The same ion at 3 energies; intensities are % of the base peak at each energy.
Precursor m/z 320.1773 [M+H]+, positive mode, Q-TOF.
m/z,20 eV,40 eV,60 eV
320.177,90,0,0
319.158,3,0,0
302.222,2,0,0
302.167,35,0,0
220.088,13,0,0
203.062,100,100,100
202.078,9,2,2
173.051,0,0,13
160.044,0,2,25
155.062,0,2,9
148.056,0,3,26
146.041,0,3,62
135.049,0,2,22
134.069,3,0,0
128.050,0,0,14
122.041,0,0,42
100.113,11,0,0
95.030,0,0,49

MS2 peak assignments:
302.167 C17H21FN3O+; 220.088 C11H11FN3O+; 203.062 C11H8FN2O+; 173.051 C10H6FN2+; 160.044 C9H5FN2+; 146.041 C9H5FN+; 100.113 C6H14N+; 95.030 C6H4F+
Elemental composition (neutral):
C17H22FN3O2
Deduced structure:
Cc1cn(-c2ccc(F)cc2)nc1C(=O)NC(CO)C(C)(C)C
